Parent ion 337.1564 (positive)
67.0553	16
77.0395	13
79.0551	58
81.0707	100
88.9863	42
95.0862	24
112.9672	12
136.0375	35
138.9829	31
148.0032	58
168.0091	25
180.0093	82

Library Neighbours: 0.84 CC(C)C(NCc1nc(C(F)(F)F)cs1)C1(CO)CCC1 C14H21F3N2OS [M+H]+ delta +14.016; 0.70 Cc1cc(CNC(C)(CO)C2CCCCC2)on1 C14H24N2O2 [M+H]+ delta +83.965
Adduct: [M+H]+
Neutral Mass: 336.1483
Formula: C15H23F3N2OS
Smiles: Cc1nc(C(F)(F)F)c(CNC(CCO)C2CCCCC2)s1
Name: 3-cyclohexyl-3-({[2-methyl-4-(trifluoromethyl)-1,3-thiazol-5-yl]methyl}amino)propan-1-ol
Instrument: Bruker timsTOF Pro 2
Collision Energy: 60 eV
Ccs: 175.2
